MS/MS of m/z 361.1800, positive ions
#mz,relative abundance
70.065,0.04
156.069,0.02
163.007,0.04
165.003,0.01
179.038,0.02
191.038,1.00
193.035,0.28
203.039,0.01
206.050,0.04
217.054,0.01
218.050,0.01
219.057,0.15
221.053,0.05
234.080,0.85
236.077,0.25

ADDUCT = [M+H]+
NEUTRAL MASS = 360.1717
FORMULA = C19H25ClN4O
FRAGMENTS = 234.080 C12H13ClN3+; 191.038 C10H8ClN2+; 163.007 C8H4ClN2+; 70.065 C4H8N+
SMILES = N#Cc1c(Cl)cccc1N1CCN(CC(=O)N2CCCCCC2)CC1
INSTRUMENT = Bruker timsTOF Pro 2
COLLISION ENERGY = 40 eV
CCS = 193.3
